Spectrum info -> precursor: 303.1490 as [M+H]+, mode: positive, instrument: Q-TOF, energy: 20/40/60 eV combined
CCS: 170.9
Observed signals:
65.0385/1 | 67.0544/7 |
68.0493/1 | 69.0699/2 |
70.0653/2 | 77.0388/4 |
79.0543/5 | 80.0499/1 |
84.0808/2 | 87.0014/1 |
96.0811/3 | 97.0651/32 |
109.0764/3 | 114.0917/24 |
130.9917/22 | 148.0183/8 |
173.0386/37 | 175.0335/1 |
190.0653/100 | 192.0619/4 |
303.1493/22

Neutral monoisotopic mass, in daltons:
302.1413
What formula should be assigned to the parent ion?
C12H23N4O3S+
Annotate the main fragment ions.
190.0653 C6H12N3O2S+, 173.0386 C6H9N2O2S+, 130.9917 C3H3N2O2S+, 114.0917 C6H12NO+, 97.0651 C6H9O+, 79.0543 C6H7+, 77.0388 C6H5+, 67.0544 C5H7+
Looking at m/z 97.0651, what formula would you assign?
C6H9O+
Identify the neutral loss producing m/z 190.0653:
C6H11NO
Neutral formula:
C12H22N4O3S
From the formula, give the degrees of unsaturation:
4
Which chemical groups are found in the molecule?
primary amine; sulfonamide; imidazole
Structure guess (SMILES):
CC(C)n1cnc(S(=O)(=O)NC2(CN)CCOCC2)c1
